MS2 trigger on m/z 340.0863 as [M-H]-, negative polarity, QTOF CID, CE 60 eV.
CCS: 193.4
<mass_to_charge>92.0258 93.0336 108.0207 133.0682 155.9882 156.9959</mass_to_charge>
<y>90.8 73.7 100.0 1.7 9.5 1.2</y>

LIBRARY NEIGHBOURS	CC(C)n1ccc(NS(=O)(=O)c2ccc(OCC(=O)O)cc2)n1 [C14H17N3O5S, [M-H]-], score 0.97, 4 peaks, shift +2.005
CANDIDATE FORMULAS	C15H19NO6S (+0.8 ppm), C16H12FN5O3 (+3.4 ppm), C11H18F2N3O5P (-4.8 ppm), C14H20N3O3PS (-8.0 ppm); 78 CHNOPSFCl formulas within 10 ppm
FORMULA	C15H19NO6S
SMILES	CC1(C)OCC2CC21NS(=O)(=O)c1ccc(OCC(=O)O)cc1
